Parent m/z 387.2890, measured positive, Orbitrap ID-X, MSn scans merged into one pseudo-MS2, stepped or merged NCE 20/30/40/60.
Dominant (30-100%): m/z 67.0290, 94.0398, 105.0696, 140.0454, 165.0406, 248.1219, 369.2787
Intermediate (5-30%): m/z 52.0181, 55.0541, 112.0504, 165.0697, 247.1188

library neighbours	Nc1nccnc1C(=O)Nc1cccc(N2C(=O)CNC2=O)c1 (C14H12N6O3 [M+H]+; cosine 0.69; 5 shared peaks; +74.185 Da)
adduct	[M+H-2H2O]+
candidate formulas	C25H42O5 (-0.9 ppm), C19H43N4O4P (+1.6 ppm), C26H43FOS (+2.3 ppm), C18H39FN6O4 (+2.8 ppm), C26H46S2 (-2.9 ppm); 15 CHNOPSFCl formulas within 5 ppm
formula	C25H42O5
np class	Terpenoids / Steroids
smiles	COC(=O)CCC(C)C1CCC2C3C(O)CC4CC(O)CCC4(C)C3CC(O)C12C
name	Methyl cholate
reported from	Pimelobacter simplex
